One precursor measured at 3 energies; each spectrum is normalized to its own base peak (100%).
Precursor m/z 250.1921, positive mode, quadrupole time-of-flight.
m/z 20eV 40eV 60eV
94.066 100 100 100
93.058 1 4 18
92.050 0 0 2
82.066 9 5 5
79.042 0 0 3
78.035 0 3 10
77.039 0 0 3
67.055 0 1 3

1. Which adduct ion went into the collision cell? [M+H]+
2. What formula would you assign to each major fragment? 94.066 C6H8N+, 93.058 C6H7N+
3. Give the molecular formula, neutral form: C14H23N3O
4. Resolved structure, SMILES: Cn1ccc(CNC(=O)NC2(C)CCCCC2)c1
